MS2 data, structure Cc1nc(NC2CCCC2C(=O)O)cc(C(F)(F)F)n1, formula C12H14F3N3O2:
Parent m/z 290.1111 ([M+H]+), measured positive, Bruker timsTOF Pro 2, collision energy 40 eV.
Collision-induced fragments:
95.0496;7 137.0326;2 158.0532;7 178.0593;16 184.0324;31 203.0797;3 204.0388;100 244.1058;7
Collision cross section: 163.2
